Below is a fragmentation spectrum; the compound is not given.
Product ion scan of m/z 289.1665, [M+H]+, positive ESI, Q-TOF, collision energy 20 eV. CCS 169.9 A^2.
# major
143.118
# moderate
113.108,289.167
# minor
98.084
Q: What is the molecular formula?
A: C15H20N4O2
Q: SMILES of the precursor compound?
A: OCCC1CN(Cc2nc(-c3ccccc3)no2)CCN1
